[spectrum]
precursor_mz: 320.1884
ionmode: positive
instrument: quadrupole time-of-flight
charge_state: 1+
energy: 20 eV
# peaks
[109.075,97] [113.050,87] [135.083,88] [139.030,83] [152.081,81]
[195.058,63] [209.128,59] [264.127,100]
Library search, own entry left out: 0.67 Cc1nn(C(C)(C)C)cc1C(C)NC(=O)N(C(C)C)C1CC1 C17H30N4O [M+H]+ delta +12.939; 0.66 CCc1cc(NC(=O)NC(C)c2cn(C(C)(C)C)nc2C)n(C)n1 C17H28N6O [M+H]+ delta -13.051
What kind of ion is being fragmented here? [M+H]+
Suggest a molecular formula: C16H22FN5O
Formula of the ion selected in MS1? C16H23FN5O+
What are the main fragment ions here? 139.030 C6H4FN2O+, 113.050 C5H6FN2+, 109.075 C6H9N2+
Tentative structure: Cc1nn(C(C)(C)C)cc1C(C)NC(=O)Nc1ccncc1F
What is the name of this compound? 3-[1-(1-tert-butyl-3-methyl-1H-pyrazol-4-yl)ethyl]-1-(3-fluoropyridin-4-yl)urea
